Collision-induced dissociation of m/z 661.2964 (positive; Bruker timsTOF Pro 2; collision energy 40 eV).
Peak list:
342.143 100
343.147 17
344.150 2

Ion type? [2M+Na]+
Based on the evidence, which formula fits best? C16H21N3O4
